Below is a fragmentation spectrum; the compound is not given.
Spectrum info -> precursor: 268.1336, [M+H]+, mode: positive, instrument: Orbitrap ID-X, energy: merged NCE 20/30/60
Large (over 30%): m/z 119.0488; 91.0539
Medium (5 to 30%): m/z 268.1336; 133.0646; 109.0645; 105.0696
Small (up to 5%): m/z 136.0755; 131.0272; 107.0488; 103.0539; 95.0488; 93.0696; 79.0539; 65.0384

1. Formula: C17H17NO2
2. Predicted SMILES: Cc1cccc(C(=O)NC2COc3ccccc3C2)c1
